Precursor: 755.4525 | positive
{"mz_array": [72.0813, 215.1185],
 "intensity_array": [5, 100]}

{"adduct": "[2M+H]+", "formula": "C22H27N5O", "smiles": "CN(C)CCn1cc(C(=O)N2CCN(c3ccccn3)CC2)c2ccccc21", "name": "dimethyl(2-{3-[4-(pyridin-2-yl)piperazine-1-carbonyl]-1H-indol-1-yl}ethyl)amine", "instrument": "Bruker timsTOF Pro 2", "collision_energy": "60 eV", "ccs": "272.3"}
